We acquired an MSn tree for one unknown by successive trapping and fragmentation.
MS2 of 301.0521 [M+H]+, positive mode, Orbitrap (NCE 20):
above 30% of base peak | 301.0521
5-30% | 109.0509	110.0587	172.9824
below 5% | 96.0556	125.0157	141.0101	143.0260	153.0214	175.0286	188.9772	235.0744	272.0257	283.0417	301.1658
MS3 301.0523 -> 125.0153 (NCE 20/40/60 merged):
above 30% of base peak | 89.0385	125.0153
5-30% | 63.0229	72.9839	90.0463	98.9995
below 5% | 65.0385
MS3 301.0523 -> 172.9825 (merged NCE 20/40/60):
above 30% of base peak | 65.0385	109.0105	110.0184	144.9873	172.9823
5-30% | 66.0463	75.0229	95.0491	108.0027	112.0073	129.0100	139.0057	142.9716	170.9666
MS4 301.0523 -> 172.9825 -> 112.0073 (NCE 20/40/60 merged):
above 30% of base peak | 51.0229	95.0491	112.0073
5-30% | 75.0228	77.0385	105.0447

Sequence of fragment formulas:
C11H14ClN4O2S+ -(C4H8N4O2S)-> C7H6Cl+
C11H14ClN4O2S+ -(C4H8N4O)-> C7H6ClOS+ -(CHOS)-> C6H5Cl+
Question: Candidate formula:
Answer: C11H13ClN4O2S
Question: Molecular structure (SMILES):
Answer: Cc1ccc(Cl)cc1S(=O)(=O)NCCc1ncn[nH]1
